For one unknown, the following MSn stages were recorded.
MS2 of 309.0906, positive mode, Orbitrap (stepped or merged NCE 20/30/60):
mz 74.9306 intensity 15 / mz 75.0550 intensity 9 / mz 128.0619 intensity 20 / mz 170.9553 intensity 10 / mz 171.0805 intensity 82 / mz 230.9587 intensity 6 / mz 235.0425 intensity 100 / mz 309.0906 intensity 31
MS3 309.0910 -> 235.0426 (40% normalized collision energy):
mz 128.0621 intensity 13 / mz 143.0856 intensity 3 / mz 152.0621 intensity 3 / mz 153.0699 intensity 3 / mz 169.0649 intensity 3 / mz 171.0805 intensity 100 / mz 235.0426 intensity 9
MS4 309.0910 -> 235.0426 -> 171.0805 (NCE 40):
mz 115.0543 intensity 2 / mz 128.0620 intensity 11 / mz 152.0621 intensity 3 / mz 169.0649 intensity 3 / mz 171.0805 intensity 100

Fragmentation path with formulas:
C14H17N2O4S+ -(C2H6N2O)-> C12H11O3S+ -(O2S)-> C12H11O+
Precursor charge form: [M+H]+
Which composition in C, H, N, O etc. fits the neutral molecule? C14H16N2O4S
Suggested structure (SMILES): CN1C(=O)NC2c3ccccc3OC13CCCS(=O)(=O)C23
